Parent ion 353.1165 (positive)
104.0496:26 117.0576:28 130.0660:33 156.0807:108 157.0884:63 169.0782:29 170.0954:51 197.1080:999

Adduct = [M+H]+
Neutral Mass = 352.1091
Candidate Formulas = C16H20N2O5S (-0.2 ppm), C19H17ClN4O (+0.4 ppm), C15H25ClO5S (-5.4 ppm), C10H22F2N2O7S (-6.7 ppm), C12H11F3N10 (-8.0 ppm); 105 CHNOPSFCl formulas within 10 ppm
Formula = C19H17ClN4O
Smiles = O=C(NCc1nn(-c2ccccc2)c2c1CCC2)c1cc(Cl)ccn1
Name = 4-chloro-N-({1-phenyl-1H,4H,5H,6H-cyclopenta[c]pyrazol-3-yl}methyl)pyridine-2-carboxamide
Instrument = Bruker timsTOF Pro 2
Collision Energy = 40 eV
Ccs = 186.8
